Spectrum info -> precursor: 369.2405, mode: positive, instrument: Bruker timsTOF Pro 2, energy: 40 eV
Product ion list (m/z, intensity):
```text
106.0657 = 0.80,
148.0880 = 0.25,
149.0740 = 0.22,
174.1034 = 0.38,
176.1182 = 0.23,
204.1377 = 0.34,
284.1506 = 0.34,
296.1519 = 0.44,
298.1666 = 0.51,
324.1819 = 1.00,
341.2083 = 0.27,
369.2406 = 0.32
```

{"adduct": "[M+H]+", "formula": "C20H28N6O", "smiles": "Cc1cncc(CNC(=O)c2nc(C)c(C)c(N3CCC(N(C)C)C3)n2)c1"}
